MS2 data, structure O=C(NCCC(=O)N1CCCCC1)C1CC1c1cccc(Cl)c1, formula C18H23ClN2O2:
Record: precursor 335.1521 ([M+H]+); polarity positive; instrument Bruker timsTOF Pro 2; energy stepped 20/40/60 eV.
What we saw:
(86.0968; 50)
(112.0763; 5)
(115.0549; 17)
(116.0629; 18)
(125.0158; 3)
(140.1079; 32)
(143.0495; 7)
(144.0578; 100)
(151.0313; 5)
(157.1340; 7)
(161.0160; 6)
(179.0268; 57)
(208.0522; 4)
(250.0636; 44)
(335.1519; 36)
Collision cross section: 190.1
